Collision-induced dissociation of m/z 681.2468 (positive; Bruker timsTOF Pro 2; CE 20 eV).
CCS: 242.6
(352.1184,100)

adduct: [2M+Na]+
formula: C16H16FN5O2
fragments: 352.1184 C16H16FN5NaO2+
